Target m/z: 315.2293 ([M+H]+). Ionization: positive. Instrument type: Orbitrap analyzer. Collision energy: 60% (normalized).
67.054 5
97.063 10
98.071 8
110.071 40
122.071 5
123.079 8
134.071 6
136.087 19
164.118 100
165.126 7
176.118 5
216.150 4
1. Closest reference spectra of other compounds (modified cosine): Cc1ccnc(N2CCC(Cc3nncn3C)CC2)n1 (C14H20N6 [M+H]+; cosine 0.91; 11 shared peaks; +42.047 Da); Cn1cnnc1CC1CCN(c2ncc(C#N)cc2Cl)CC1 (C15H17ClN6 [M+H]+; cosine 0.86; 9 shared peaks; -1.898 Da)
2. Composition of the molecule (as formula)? C17H26N6
3. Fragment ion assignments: 165.126 C9H15N3+, 164.118 C9H14N3+, 136.087 C7H10N3+, 134.071 C7H8N3+, 123.079 C6H9N3+, 110.071 C5H8N3+, 98.071 C4H8N3+, 97.063 C4H7N3+
4. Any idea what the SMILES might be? Cn1cnnc1CC1CCN(c2cc(CC(C)C)ncn2)CC1
